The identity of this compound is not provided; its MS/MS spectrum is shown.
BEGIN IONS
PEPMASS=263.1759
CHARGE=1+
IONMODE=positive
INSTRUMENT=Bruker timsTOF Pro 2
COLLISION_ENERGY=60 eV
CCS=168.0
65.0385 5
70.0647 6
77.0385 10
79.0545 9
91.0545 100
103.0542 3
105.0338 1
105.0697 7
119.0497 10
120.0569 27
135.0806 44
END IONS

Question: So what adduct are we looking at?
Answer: [M+H]+
Question: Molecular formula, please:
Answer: C15H22N2O2
Question: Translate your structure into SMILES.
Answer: COc1ccc(CN(C)C(=O)C2CCCN2)cc1C
